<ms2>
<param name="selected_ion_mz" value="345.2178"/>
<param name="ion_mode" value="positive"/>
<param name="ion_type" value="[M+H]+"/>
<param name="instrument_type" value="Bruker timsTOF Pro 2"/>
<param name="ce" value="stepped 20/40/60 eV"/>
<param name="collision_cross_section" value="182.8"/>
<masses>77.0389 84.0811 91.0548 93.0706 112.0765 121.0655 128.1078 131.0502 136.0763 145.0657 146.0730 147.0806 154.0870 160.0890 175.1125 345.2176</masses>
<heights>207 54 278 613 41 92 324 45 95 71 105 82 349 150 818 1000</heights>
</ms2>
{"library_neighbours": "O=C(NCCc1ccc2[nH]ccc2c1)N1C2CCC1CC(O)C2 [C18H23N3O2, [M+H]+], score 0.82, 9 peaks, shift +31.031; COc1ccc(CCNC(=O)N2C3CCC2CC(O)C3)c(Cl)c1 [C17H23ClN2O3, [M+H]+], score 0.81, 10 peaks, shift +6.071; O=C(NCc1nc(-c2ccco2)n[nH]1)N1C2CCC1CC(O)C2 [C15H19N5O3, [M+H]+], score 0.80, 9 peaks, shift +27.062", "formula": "C20H28N2O3", "smiles": "COc1ccc2c(c1)CCCC2CNC(=O)N1C2CCC1CC(O)C2", "name": "3-hydroxy-N-[(6-methoxy-1,2,3,4-tetrahydronaphthalen-1-yl)methyl]-8-azabicyclo[3.2.1]octane-8-carboxamide"}
